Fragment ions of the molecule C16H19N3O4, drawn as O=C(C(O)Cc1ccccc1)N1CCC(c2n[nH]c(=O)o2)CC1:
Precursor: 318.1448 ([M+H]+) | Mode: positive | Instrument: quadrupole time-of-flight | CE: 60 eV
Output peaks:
103.0546 (999, C8H7+), 77.0386 (409, C6H5+), 84.0806 (156, C5H10N+), 91.0542 (119, C7H7+), 82.0643 (88, C5H8N+), 125.0714 (77, C6H9N2O+), 112.0748 (70, C6H10NO+), 94.0656 (68, C6H8N+), 79.0542 (64, C6H7+), 80.0500 (60, C5H6N+), 97.0751 (45, C5H9N2+), 67.0542 (43, C5H7+), 105.0694 (33, C8H9+), 110.0472 (32, C5H6N2O+), 152.0829 (28, C7H10N3O+), 170.0929 (25, C7H12N3O2+), 109.0753 (21, C6H9N2+)
